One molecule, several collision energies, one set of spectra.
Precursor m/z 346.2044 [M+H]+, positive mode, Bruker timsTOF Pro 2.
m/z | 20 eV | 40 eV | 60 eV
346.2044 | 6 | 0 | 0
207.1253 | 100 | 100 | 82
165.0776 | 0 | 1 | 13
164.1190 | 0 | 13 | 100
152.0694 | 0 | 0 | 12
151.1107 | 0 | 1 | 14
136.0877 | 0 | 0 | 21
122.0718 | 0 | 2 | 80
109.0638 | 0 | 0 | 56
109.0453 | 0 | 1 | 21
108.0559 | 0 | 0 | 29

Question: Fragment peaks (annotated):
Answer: 207.1253 C10H15N4O+, 165.0776 C7H9N4O+, 152.0694 C6H8N4O+, 122.0718 C6H8N3+, 109.0453 C7H6F+, 108.0559 C5H6N3+
Question: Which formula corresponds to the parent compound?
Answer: C18H24FN5O
Question: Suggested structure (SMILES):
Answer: CN(Cc1ccc(F)cc1)C(=O)NCCc1nnc2n1CCCCC2
